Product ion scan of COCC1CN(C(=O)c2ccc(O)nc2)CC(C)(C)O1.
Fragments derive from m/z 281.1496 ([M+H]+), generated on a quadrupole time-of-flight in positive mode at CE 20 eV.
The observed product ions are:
S (30-100%): 281.150 [C14H21N2O4+] 160.134 [C8H18NO2+] 122.024 [C6H4NO2+]
M (5-30%): 263.140 [C14H19N2O3+] 249.124 [C13H17N2O3+] 210.077 [C10H12NO4+] 142.123 [C8H16NO+] 84.081 [C5H10N+]
